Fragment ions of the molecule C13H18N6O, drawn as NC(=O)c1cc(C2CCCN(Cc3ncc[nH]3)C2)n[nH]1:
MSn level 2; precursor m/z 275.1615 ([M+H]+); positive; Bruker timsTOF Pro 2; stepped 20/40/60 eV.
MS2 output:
	(190.0987, 100%) <C10H12N3O+>
	(207.1248, 59%) <C10H15N4O+>
	(275.1621, 26%) <C13H19N6O+>
	(195.1249, 22%) <C9H15N4O+>
	(178.0987, 15%) <C9H12N3O+>
	(258.1361, 11%) <C13H16N5O+>
	(147.0567, 8%) <C8H7N2O+>
	(135.0928, 7%) <C8H11N2+>
	(91.0550, 5%)
	(134.0970, 5%)
	(77.0392, 2%) <C6H5+>
	(118.0661, 2%) <C8H8N+>
CCS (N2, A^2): 166.1
